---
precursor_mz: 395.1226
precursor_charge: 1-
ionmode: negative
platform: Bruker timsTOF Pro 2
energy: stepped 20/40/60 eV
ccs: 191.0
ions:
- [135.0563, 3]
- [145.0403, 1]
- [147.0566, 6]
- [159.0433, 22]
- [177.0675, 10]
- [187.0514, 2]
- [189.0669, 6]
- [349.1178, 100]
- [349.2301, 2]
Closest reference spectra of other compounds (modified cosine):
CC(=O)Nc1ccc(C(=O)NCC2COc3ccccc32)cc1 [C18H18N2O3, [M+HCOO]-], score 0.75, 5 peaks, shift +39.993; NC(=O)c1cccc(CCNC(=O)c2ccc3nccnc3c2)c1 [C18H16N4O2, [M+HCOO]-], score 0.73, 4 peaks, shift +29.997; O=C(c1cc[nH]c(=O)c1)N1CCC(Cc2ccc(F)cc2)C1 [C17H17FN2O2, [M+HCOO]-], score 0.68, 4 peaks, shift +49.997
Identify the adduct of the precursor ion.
[M+HCOO]-
Candidate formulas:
C18H17F3N2O2 (+0.5 ppm), C10H21F3N4O4S (+2.4 ppm), C10H24F2N4O3S2 (-4.0 ppm), C18H20F2N2OS (-5.8 ppm), C10H22ClF3N6S (-6.7 ppm); 86 CHNOPSFCl formulas within 10 ppm
Formula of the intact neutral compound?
C18H17F3N2O2
Peak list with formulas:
349.1178 C18H16F3N2O2-, 189.0669 C10H9N2O2-, 177.0675 C9H9N2O2-, 159.0433 C8H6F3-, 147.0566 C8H7N2O-
Which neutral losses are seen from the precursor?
CH2O2 (formic acid from the adduct) to 349.1178
SMILES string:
c1cc(CCNC(=O)c2cccc(NC(C)=O)c2)ccc1C(F)(F)F
